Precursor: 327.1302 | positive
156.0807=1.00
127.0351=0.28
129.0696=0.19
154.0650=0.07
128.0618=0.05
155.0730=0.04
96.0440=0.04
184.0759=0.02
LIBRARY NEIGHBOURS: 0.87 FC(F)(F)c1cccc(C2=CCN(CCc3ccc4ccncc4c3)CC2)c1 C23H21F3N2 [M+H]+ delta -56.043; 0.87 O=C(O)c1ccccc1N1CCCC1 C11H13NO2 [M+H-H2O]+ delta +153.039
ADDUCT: [M+H]+
FORMULA: C19H16F2N2O
FRAGMENTS: 156.0807 C11H10N+; 155.0730 C11H9N+; 154.0650 C11H8N+; 127.0351 C7H5F2+
NAME: N-[(2,5-DIFLUOROPHENYL)METHYL]-2-(1-PHENYL-1H-PYRROL-2-YL)ACETAMIDE
SMILES: O=C(Cc1cccn1-c1ccccc1)NCc1cc(F)ccc1F
INSTRUMENT: Orbitrap ID-X
COLLISION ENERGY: NCE 60%
